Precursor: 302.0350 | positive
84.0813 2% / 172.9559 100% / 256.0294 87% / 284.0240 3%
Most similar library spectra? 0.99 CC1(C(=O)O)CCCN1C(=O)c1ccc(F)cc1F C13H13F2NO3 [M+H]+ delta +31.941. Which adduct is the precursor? [M+H]+. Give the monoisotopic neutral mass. 301.0272. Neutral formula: C13H13Cl2NO3. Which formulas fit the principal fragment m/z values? 284.0240 C13H12Cl2NO2+; 256.0294 C12H12Cl2NO+; 172.9559 C7H3Cl2O+. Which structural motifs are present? carboxylic acid; amide; benzene ring; aryl chloride. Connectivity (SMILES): O=C(NC1(C(=O)O)CCCC1)c1cccc(Cl)c1Cl. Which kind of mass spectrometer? Bruker timsTOF Pro 2. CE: 20 eV. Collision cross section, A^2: 160.0.
